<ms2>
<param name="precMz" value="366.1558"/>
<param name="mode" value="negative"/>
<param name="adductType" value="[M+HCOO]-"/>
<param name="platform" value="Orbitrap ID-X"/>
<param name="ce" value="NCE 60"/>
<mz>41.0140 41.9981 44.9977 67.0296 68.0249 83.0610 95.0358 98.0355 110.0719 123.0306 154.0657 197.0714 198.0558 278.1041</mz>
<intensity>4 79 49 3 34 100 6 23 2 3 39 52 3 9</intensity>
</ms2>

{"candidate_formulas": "C17H23NO5 (-0.1 ppm), C15H25F2NO2S (+0.6 ppm), C18H19N5O (-4.2 ppm); 13 CHNOPSFCl formulas within 5 ppm", "formula": "C18H19N5O", "fragments": "197.0714 C12H9N2O-, 154.0657 C11H8N-, 41.9981 CNO-", "groups": "amide, benzene ring, pyridine", "smiles": "CC(C)n1ncnc1CNC(=O)c1cncc(-c2ccccc2)c1"}
